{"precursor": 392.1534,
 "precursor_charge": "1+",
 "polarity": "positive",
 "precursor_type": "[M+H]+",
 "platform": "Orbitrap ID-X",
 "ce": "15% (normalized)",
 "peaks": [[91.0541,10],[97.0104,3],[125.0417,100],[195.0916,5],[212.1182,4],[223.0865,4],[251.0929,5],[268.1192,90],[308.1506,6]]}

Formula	C21H21N5OS
Groups	amide; benzene ring; thiophene
Smiles	CCC(NC(=O)c1nnn(Cc2ccccc2)c1-n1cccc1)c1cccs1
